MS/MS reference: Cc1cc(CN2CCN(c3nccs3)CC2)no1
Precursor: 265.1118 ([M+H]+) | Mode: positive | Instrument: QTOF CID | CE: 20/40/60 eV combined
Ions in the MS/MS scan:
80.050 / 13
82.065 / 35
100.022 / 15
101.017 / 21
111.001 / 6
113.017 / 6
127.033 / 99
139.033 / 9
153.049 / 24
182.075 / 95
184.071 / 7
265.112 / 100
Collision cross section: 159.1
